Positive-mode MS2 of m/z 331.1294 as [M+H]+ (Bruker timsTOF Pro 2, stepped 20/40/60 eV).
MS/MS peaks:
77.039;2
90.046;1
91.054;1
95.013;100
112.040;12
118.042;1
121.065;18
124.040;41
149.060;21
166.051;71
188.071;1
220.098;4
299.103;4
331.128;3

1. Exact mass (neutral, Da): 330.1216
2. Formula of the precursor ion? C17H19N2O5+
3. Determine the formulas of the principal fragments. 299.103 C16H15N2O4+, 220.098 C12H14NO3+, 166.051 C8H8NO3+, 149.060 C9H9O2+, 124.040 C6H6NO2+, 121.065 C8H9O+, 112.040 C5H6NO2+, 95.013 C5H3O2+
4. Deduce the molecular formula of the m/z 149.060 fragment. C9H9O2+
5. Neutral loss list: CH4O (methanol) to 299.103
6. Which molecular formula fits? C17H18N2O5
7. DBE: 10
8. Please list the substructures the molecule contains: ester, amide, methoxy, benzene ring, furan
9. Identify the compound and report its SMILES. c1(C(=O)NCCC(=O)NCc2ccc(C(=O)OC)cc2)ccco1
